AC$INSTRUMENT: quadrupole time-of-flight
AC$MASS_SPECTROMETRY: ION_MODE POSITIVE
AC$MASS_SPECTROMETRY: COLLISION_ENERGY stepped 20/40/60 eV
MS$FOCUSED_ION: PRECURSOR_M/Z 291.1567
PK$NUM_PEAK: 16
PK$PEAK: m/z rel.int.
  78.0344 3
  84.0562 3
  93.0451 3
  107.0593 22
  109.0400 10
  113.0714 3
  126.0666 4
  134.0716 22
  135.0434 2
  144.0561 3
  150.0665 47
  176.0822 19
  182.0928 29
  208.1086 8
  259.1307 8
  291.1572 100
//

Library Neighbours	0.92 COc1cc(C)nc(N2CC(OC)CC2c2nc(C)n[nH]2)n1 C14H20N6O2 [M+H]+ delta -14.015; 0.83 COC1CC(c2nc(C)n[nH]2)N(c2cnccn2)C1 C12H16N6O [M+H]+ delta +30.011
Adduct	[M+H]+
Formula	C13H18N6O2
Fragments	182.0928 C8H12N3O2+; 176.0822 C9H10N3O+; 150.0665 C7H8N3O+; 134.0716 C7H8N3+; 107.0593 C6H7N2+
Groups	methoxy, pyrrolidine, pyrimidine
Smiles	COc1ccnc(N2CC(OC)CC2c2nc(C)n[nH]2)n1
